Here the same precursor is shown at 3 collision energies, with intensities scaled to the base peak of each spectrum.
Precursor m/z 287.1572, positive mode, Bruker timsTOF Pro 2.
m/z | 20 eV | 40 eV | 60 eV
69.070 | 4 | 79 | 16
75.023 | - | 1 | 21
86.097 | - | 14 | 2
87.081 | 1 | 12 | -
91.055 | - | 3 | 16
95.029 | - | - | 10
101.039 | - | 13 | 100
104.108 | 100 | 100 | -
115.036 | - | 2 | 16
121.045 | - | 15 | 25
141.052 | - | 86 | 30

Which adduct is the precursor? [M+H]+
What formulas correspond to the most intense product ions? 141.052 C8H7F2+, 121.045 C8H6F+, 115.036 C6H5F2+, 104.108 C5H14NO+, 87.081 C5H11O+, 86.097 C5H12N+, 75.023 C6H3+, 69.070 C5H9+
Provide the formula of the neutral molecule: C14H20F2N2O2
What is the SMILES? CC(C)C(CO)NC(=O)NCCc1cccc(F)c1F
